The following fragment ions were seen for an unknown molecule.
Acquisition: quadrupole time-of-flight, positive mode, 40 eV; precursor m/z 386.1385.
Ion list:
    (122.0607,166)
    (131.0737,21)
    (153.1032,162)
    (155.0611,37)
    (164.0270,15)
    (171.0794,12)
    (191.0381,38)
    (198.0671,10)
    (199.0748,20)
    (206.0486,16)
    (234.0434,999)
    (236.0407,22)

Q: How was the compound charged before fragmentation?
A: [M+H]+
Q: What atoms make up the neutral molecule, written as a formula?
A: C19H20ClN5O2
Q: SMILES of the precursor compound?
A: COc1cccc(CN(C)C(=O)Nc2nn(-c3ccccc3Cl)cc2C)n1
Q: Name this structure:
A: 3-[1-(2-chlorophenyl)-4-methyl-1H-pyrazol-3-yl]-1-[(6-methoxypyridin-2-yl)methyl]-1-methylurea
